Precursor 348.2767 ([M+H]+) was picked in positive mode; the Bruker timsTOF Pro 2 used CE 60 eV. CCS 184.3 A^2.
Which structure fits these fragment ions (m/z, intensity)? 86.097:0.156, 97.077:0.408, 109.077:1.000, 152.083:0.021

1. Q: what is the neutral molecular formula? C19H33N5O
2. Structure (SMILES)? Cc1c(CNC(=O)NCC2(N3CCCCC3)CCCCC2)cnn1C
